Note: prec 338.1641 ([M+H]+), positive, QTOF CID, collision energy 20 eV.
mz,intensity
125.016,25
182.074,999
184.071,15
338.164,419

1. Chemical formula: C17H24ClN3O2
2. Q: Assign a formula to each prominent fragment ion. 182.074 C10H13ClN+
3. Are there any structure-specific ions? 125.016 = chlorobenzyl
4. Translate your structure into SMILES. CC(C(=O)N1CCCC(C(N)=O)C1)N(C)Cc1cccc(Cl)c1
